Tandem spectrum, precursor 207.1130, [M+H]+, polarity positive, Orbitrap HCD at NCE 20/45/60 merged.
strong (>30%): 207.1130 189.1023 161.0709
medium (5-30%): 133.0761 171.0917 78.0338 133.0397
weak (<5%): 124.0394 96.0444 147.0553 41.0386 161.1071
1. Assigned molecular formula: C11H14N2O2
2. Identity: 2-Piperidinonicotinic acid
3. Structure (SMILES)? O=C(O)c1cccnc1N1CCCCC1
